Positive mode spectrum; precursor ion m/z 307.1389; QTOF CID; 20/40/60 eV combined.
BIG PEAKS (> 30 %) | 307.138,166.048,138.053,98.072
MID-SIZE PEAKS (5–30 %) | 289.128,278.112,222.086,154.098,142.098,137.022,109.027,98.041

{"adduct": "[M+H]+", "formula": "C12H17F3N4O2", "smiles": "CCc1nc(CCNC(=O)C2CNCC2C(F)(F)F)no1"}
